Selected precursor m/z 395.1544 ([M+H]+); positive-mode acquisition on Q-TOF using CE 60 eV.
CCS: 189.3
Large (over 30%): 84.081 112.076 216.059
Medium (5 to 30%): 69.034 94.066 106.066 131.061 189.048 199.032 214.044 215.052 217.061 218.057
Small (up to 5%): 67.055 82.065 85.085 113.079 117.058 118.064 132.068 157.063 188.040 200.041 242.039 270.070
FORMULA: C21H22N4O2S
SMILES: O=C(Nc1ccc(-c2cn3ccsc3n2)cc1)C1CCN(C(=O)C2CC2)CC1
